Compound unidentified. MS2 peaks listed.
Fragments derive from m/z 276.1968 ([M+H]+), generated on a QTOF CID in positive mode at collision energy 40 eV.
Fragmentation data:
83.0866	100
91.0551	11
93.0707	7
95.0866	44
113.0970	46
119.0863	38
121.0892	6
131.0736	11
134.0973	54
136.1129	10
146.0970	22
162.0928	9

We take [M+H]+, so the intact neutral weighs 276.1968 - 1.0073 = 275.1895 Da.
There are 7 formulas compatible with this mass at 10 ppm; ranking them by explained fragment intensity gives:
C17H25NO2 +3.6 ppm, 100%
C10H22FN7O +9.2 ppm, 63%
C14H26FNO3 -0.5 ppm, 53%
C14H29NO2S -8.6 ppm, 53%
C12H23F2N5 -9.6 ppm, 50%
The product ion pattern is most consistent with C17H25NO2 (mass error +3.6 ppm, RDBE 6).
Fragment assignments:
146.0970 C10H12N+, loss of C7H14O2
134.0973 C9H12N+, loss of C8H14O2
119.0863 C9H11+, loss of C8H15NO2
113.0970 C7H13O+, loss of C10H13NO
95.0866 C7H11+, loss of C10H15NO2
91.0551 C7H7+, loss of C10H19NO2
83.0866 C6H11+, loss of C11H15NO2
Substructures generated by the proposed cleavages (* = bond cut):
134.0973 *Nc1c(C)cc(C)cc1C
119.0863 *c1c(C)cc(C)cc1C
113.0970 *C1OCCC1C(C)C
83.0866 *CCC(*)C(C)C
Assigned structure Cc1cc(C)c(NC(=O)C2OCCC2C(C)C)c(C)c1; molecular formula C17H25NO2.
